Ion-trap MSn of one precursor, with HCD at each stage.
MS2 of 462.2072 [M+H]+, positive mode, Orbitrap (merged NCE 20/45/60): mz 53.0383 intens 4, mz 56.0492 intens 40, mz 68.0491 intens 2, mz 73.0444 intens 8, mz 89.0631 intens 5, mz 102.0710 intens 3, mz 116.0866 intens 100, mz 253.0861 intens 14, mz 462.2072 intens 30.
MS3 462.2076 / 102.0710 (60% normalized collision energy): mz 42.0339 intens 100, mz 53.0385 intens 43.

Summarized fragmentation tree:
C28H29FNO4+, minus C23H20O4 gives C5H9FN+
FORMULA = C28H28FNO4
CLASS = Flavonoids / Hydroxyflavonoids
SMILES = C1(C)=C(c2cccc(O)c2)C(c2ccc(OCCN3CC(CF)C3)cc2)Oc2ccc(O)cc21
